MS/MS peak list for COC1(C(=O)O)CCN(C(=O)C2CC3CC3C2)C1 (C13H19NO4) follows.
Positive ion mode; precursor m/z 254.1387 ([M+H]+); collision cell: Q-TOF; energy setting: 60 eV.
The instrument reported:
66.047 2 C5H6+
68.050 6 C4H6N+
77.038 20 C6H5+
79.055 75 C6H7+
81.070 100 C6H9+
84.044 2 C4H6NO+
85.015 6 C3H3NO2+
86.060 8 C4H8NO+
96.045 2 C5H6NO+
100.076 8 C5H10NO+
126.057 2 C6H8NO2+
